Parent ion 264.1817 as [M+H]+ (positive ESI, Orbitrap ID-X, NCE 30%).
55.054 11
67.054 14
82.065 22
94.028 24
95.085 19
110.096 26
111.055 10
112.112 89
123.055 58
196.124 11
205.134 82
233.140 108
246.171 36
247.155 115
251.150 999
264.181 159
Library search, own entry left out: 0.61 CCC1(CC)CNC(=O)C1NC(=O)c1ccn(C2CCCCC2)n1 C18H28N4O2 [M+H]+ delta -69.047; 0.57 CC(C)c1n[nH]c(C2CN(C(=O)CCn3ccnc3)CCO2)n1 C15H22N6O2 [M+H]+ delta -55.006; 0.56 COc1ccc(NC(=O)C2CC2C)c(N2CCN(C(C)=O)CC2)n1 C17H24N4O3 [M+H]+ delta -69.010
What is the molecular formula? C13H21N5O
What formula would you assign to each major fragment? 247.155 C13H19N4O+; 233.140 C12H17N4O+; 112.112 C7H14N+
Groups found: amide; primary amine; piperidine
In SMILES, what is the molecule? CNC(=O)c1ccc(N2CCC(CCN)CC2)nn1
